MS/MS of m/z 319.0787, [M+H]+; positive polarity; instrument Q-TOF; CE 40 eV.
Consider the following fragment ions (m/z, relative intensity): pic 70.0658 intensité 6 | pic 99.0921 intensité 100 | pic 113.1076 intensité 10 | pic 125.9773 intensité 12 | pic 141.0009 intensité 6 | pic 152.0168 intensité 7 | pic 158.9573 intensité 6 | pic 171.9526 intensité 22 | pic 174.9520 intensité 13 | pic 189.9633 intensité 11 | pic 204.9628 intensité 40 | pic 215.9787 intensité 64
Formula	C12H18N2O4S2
Name	methyl 3-[(2,3-dimethylpiperazin-1-yl)sulfonyl]thiophene-2-carboxylate
Smiles	O=S(=O)(c1ccsc1C(=O)OC)N1CCNC(C)C1C
